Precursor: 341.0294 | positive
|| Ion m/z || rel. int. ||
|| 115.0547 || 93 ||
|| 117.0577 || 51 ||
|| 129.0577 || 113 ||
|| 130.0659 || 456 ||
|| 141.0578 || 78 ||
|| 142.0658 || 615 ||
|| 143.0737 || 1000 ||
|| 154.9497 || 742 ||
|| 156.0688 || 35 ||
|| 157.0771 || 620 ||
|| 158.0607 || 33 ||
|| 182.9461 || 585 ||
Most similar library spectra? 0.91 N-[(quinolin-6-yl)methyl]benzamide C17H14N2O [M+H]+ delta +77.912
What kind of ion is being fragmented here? [M+H]+
Write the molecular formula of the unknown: C17H13BrN2O
Assign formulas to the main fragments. 182.9461 C7H4BrO+, 157.0771 C10H9N2+, 154.9497 C6H4Br+, 143.0737 C10H9N+, 142.0658 C10H8N+, 141.0578 C10H7N+, 130.0659 C9H8N+, 129.0577 C9H7N+
Compound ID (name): 2-bromo-N-[(quinolin-6-yl)methyl]benzamide
Structure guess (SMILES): O=C(NCc1ccc2ncccc2c1)c1ccccc1Br
MS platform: Bruker timsTOF Pro 2
Which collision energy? 60 eV
CCS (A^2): 172.5
